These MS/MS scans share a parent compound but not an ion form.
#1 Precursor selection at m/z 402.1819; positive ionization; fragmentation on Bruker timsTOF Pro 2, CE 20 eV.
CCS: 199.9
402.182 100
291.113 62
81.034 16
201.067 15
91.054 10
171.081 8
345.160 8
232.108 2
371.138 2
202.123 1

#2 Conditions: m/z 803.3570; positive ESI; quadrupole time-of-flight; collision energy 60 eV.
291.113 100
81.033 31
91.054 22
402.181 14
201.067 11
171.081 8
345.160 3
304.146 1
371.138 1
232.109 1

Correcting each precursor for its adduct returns 401.1746 from 402.1819 as [M+H]+; 401.1749 from 803.3570 as [2M+H]+.
Q: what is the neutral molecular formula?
C24H23N3O3
Peak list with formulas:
from the [2M+H]+ precursor, 402.181 C24H24N3O3+, 291.113 C18H15N2O2+, 201.067 C11H9N2O2+, 91.054 C7H7+, 81.033 C5H5O+
Proposed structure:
COc1ccc(-c2nn(Cc3ccccc3)cc2C(=O)N(C)Cc2ccco2)cc1
